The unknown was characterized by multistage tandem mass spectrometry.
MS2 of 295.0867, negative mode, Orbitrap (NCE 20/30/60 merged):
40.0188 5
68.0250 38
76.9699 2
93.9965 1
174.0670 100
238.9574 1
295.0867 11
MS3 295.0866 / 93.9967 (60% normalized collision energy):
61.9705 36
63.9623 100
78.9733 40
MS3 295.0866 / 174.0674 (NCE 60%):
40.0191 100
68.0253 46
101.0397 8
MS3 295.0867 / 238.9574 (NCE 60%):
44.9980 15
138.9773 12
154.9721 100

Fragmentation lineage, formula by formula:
C12H15N4O3S-, minus C11H11N3O gives CH4NO2S-
C12H15N4O3S-, minus C3H7NO2S gives C9H8N3O-
Which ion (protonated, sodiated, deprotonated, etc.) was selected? [M-H]-
Elemental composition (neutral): C12H16N4O3S
Translate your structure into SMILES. CS(=O)(=O)NCCn1cc(C(O)c2ccccc2)nn1
